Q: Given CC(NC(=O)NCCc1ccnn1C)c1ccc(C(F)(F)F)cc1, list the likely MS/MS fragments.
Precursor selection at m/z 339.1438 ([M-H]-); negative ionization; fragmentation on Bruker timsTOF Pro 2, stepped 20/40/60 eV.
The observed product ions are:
Intense (>30%): 231.075 [C10H10F3N2O-]
Moderate (5-30%): 145.027 [C7H4F3-], 145.034, 339.146 [C16H18F3N4O-]
Faint (<5%): 319.134 [C16H17F2N4O-]
CCS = 179.9
